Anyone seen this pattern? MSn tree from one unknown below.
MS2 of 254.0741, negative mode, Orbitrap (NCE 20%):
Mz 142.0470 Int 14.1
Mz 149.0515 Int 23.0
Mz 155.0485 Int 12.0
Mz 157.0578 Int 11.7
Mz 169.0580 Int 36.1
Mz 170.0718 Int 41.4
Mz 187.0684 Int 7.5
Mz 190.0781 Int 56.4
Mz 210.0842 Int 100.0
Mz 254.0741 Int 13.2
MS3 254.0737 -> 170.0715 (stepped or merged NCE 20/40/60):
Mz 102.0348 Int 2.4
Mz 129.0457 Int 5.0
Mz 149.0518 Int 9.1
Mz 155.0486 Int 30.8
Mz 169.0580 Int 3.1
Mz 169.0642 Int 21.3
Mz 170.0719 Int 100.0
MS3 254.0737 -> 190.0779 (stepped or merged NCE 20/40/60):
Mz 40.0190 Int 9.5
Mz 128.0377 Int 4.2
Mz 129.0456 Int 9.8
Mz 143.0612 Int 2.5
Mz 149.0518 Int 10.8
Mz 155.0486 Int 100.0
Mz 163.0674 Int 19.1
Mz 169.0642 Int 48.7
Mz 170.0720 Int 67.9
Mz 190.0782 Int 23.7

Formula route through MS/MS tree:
C11H10F2N3O2- -(CH2F2O2)-> C10H8N3-
C11H10F2N3O2- -(CHFO2)-> C10H9FN3-
ADDUCT: [M-H]-
FORMULA: C11H11F2N3O2
SMILES: Cc1cc(C(F)F)c2c(C)nn(CC(=O)O)c2n1
